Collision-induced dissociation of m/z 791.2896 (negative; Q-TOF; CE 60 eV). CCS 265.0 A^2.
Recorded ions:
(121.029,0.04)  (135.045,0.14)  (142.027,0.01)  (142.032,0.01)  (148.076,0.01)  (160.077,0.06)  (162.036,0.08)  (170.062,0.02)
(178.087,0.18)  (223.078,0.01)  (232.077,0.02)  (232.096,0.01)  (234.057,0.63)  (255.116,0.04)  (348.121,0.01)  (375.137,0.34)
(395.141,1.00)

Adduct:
[2M-H]-
So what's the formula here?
C22H21FN2O4
Fragment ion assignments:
395.141 C22H20FN2O4-, 178.087 C10H12NO2-, 135.045 C8H7O2-
Elucidated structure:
O=C(CCc1ncc(-c2ccccc2F)o1)N1CCOC(c2cccc(O)c2)C1
Chemical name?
3-[5-(2-fluorophenyl)-1,3-oxazol-2-yl]-1-[2-(3-hydroxyphenyl)morpholin-4-yl]propan-1-one
